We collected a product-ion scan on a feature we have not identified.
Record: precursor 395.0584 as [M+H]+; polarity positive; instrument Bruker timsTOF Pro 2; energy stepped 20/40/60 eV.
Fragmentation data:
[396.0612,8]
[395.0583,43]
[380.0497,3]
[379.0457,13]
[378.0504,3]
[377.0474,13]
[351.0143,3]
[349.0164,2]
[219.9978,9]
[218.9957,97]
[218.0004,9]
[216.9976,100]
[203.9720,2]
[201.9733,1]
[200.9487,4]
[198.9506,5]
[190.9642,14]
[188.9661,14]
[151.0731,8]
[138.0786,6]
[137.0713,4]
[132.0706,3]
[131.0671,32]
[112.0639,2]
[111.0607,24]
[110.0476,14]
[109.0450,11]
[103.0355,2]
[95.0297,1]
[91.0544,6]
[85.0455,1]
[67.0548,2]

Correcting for [M+H]+, the parent compound comes out at 395.0584 - 1.0073 = 394.0511 Da.
Elemental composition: C15H18BrF3N2O2, +1.9 ppm, RDBE 6.
Breaking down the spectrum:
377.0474 C15H17BrF3N2O+, loss of water (H2O)
216.9976 C7H10BrN2O+, loss of C8H9F3O
188.9661 C5H6BrN2O+, loss of C10H13F3O
151.0731 C7H10F3+, loss of C8H9BrN2O2
131.0671 C7H9F2+, loss of C8H10BrFN2O2
111.0607 C7H8F+, loss of C8H11BrF2N2O2
109.0450 C7H6F+, loss of C8H13BrF2N2O2
Which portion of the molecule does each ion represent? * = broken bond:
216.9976 *Nc1cn(CC)cc(Br)c1=O
188.9661 *Nc1cn(*)cc(Br)c1=O
151.0731 *C1CCCCC1C(F)(F)F
Record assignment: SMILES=n1(CC)cc(Br)c(=O)c(NC(=O)C2CCCCC2C(F)(F)F)c1; formula=C15H18BrF3N2O2
